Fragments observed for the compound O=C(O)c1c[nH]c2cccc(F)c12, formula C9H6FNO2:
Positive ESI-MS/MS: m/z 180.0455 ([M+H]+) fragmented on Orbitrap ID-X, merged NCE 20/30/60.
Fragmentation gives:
77.0381 = 2 | 83.0288 = 6 | 89.0382 = 5 | 95.0488 = 7 | 96.0441 = 6 |
97.0445 = 3 | 104.0492 = 24 | 107.0289 = 32 | 109.0446 = 26 | 134.0399 = 40 |
135.0476 = 5 | 136.0557 = 42 | 152.0506 = 5 | 160.0393 = 8 | 162.0350 = 100 |
180.0458 = 93
